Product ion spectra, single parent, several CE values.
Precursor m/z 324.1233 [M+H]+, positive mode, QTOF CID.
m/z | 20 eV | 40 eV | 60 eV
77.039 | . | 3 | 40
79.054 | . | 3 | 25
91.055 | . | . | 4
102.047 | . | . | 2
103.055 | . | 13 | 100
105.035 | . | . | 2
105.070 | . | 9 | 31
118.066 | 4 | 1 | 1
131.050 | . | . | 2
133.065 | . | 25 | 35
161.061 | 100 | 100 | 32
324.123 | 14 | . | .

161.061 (C10H9O2+) dominates at low energy and 103.055 (C8H7+) at high energy.
Chemical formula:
C19H17NO4
Name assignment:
1-(3,4-dihydro-1H-2-benzopyran-6-carbonyl)-2,3-dihydro-1H-indole-3-carboxylic acid
Annotation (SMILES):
O=C(O)C1CN(C(=O)c2ccc3c(c2)CCOC3)c2ccccc21
